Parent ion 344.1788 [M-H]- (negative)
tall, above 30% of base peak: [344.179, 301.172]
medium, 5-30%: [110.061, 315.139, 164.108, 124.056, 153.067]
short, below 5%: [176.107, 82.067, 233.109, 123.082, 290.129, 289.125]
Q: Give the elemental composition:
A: C19H24FN3O2
Q: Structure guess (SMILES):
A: Cc1cc(F)ccc1N1CCCC(N2C(=O)NC3(CCCC3)C2=O)C1
Q: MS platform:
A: Bruker timsTOF Pro 2
Q: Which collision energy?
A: 40 eV
Q: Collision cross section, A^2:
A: 189.5
